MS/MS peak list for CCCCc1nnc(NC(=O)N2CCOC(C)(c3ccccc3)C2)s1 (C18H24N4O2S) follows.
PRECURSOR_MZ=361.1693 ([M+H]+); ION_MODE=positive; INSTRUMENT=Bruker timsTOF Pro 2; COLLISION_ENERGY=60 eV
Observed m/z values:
69.0092 (12%)
70.0297 (6%)
84.0815 (15%)
85.9703 (8%)
91.0549 (13%)
100.9810 (14%)
115.0549 (21%)
117.0705 (20%)
128.0627 (9%)
140.9998 (35%)
141.0492 (9%)
184.0544 (100%)
